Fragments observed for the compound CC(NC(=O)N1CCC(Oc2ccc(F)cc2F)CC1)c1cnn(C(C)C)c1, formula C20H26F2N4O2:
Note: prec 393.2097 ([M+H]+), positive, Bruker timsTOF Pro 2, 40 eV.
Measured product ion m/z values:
high [> 30 %]	95.0612 137.1079 138.0668 240.0837 [C12H12F2NO2+]
mid [5–30 %]	69.0457 [C3H5N2+] 84.0817 [C5H10N+] 110.0611 111.0923 [C6H11N2+] 127.0873 [C6H11N2O+] 180.1137 212.0526 [C10H8F2NO2+]
low [≤ 5 %]	82.0660 [C5H8N+] 143.0308 [C7H5F2O+] 169.0466 [C9H7F2O+] 183.0618 [C10H9F2O+] 197.0780 [C11H11F2O+] 214.1046 [C11H14F2NO+] 257.1110 [C12H15F2N2O2+]
